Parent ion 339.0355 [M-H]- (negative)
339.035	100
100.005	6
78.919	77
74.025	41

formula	C14H17BrN2O3
fragments	100.005 C3H2NO3-, 78.919 Br-, 74.025 C2H4NO2-
smiles	O=C(O)CNC(=O)C(c1cccc(Br)c1)N1CCCC1
instrument	Bruker timsTOF Pro 2
collision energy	stepped 20/40/60 eV
ccs	180.1
